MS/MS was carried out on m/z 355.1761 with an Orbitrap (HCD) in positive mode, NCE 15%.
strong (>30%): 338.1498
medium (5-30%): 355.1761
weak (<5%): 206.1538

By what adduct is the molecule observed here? [M+H]+. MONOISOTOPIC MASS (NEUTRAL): 354.1692. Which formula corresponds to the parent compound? C19H22N4O3. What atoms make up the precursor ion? C19H23N4O3+. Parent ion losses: H3N (ammonia) to 338.1498. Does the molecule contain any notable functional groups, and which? amide; methoxy; benzene ring; piperidine. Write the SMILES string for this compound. COc1cccc(CC2CCN(C(=O)c3nccnc3C(N)=O)CC2)c1.
